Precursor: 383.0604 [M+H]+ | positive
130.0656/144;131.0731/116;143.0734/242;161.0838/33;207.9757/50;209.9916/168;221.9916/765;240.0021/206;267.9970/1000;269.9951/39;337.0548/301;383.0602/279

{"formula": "C16H19BrN2O4", "precursor_ion": "C16H20BrN2O4+", "rdbe": "8", "smiles": "O=C(O)C1CCN(CC(=O)N2CCOCC2)c2ccc(Br)cc21", "name": "6-bromo-1-[2-(morpholin-4-yl)-2-oxoethyl]-1,2,3,4-tetrahydroquinoline-4-carboxylic acid", "instrument": "Bruker timsTOF Pro 2", "collision_energy": "20/40/60 eV combined", "ccs": "182.6"}
